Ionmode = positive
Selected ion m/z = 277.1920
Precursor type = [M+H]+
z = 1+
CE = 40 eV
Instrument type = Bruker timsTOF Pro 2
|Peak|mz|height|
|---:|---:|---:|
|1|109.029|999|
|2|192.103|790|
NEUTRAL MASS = 276.1838
CANDIDATE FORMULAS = C9H24N8S (+0.9 ppm), C14H29O3P (-2.6 ppm), C16H24N2O2 (+3.4 ppm), C13H28N2O2S (-8.8 ppm), C9H21FN8O (+9.0 ppm); 9 CHNOPSFCl formulas within 10 ppm
FORMULA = C16H24N2O2
FRAGMENTS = 192.103 C11H14NO2+, 109.029 C6H5O2+
RDBE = 6
GROUPS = amide; tertiary amine; piperidine; pyrrolidine; furan
SMILES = Cc1ccc(C(=O)N2CCCC2CN2CCCCC2)o1
